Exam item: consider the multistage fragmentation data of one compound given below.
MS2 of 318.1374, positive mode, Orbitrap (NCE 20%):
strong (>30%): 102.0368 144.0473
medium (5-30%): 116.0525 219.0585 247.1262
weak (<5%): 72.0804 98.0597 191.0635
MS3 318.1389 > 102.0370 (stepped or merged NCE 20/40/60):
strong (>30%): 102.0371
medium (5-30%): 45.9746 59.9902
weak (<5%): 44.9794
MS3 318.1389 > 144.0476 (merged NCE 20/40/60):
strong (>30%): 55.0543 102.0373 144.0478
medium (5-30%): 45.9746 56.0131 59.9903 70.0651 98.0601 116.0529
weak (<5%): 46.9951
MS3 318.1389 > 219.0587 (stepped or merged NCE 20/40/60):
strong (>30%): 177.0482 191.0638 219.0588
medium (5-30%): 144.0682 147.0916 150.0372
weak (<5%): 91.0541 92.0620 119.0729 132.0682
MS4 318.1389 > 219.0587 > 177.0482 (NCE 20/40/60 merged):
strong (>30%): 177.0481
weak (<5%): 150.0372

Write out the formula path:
C15H20N5OS+ -(C11H12N4O)-> C4H8NS+
C15H20N5OS+ -(C9H10N4)-> C6H10NOS+
Precursor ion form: [M+H]+. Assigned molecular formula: C15H19N5OS. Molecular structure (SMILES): Cc1ccc(-n2nnnc2SCC(=O)N2CCCC2)cc1C. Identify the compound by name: 2-[1-(3,4-dimethylphenyl)tetrazol-5-yl]sulfanyl-1-pyrrolidin-1-ylethanone.
